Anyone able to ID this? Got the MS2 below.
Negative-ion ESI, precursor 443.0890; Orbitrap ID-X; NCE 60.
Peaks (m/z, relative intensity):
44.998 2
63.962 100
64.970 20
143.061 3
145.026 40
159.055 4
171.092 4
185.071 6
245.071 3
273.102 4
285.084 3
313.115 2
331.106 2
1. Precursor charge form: [M+HCOO]-
2. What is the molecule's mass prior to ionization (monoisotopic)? 398.0912
3. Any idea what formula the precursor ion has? C19H18F3N2O5S-
4. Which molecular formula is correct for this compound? C18H17F3N2O3S
5. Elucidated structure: O=C(Nc1ccc(N2CCCCS2(=O)=O)cc1)c1ccccc1C(F)(F)F
